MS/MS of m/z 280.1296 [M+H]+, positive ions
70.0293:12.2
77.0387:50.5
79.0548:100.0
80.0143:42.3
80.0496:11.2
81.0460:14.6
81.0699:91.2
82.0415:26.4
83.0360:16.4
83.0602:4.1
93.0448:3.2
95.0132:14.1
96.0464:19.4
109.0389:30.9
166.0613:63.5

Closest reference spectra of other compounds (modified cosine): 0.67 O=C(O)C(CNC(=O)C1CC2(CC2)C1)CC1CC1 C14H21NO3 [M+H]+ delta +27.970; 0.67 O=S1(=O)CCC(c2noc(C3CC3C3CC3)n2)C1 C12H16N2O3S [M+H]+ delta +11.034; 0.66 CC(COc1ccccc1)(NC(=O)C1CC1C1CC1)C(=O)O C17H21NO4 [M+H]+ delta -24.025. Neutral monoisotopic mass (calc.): 279.1219. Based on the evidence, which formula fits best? C13H17N3O4. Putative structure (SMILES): Cn1nc(C(=O)NCC(C(=O)O)C2CCC2)ccc1=O. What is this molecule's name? 2-cyclobutyl-3-[(1-methyl-6-oxo-1,6-dihydropyridazin-3-yl)formamido]propanoic acid. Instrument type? Bruker timsTOF Pro 2. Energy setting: 60 eV. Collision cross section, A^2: 171.3.
